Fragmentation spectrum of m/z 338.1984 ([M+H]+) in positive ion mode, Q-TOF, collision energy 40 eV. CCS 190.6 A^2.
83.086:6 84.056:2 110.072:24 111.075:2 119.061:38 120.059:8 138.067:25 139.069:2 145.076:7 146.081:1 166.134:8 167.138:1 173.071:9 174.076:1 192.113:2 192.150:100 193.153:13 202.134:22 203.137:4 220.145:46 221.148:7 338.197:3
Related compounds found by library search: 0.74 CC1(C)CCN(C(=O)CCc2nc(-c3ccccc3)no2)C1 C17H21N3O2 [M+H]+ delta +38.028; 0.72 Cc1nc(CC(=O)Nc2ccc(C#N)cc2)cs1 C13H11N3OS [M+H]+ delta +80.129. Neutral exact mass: 337.1903. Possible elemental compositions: C19H23N5O (+2.6 ppm), C18H27NO5 (+6.5 ppm), C16H29F2NO2S (+7.2 ppm); 22 CHNOPSFCl formulas within 10 ppm. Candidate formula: C19H23N5O. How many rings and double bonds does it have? 11. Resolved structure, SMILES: c1cccc2ncn(C(C)C(=O)Nc3cc(C4CCCCC4)[nH]n3)c12.
